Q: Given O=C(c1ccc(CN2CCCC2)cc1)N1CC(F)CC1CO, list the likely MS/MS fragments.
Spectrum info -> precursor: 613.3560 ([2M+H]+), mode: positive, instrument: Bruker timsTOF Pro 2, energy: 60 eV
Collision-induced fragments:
307.1814 (100, C17H24FN2O2+), 236.1086 (94, C13H15FNO2+), 192.1184 (7, C12H15FN+), 91.0559 (6, C4H8FO+), 105.0712 (6, C5H10FO+)
